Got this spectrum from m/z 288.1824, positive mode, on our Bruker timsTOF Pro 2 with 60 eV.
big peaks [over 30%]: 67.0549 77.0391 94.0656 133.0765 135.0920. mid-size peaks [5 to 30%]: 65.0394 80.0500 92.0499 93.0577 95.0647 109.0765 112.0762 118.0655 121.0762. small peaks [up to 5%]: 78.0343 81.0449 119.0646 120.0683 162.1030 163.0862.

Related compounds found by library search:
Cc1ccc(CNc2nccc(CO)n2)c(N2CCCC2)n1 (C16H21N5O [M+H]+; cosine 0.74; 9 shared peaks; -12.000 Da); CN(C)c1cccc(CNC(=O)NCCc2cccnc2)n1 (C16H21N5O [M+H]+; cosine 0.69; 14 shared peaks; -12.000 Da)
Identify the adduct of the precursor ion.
[M+H]+
Formula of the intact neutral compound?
C15H21N5O
Can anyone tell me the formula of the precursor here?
C15H22N5O+
SMILES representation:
Cc1nc2c([nH]1)CCC(C(=O)NC(C)Cn1cccn1)C2
